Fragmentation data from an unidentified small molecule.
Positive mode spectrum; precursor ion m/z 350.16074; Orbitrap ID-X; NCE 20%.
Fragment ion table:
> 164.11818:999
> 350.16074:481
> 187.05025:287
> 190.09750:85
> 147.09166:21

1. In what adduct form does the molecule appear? [M+H]+
2. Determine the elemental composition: C19H19N5O2
3. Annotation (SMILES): O=C(Cc1n[nH]c(=O)c2ccccc12)NC1CCN(c2ccccn2)C1
